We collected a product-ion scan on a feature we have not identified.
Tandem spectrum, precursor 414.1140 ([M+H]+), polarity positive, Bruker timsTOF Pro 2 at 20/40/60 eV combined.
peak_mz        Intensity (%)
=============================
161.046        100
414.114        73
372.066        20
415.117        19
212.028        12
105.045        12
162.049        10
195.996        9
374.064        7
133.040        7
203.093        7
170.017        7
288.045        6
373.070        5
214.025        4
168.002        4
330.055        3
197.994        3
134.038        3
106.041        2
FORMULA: C20H17ClFN5O2
SMILES: Cc1onc(-c2c(F)cccc2Cl)c1C(=O)Nc1cnc2c(cnn2C(C)C)c1
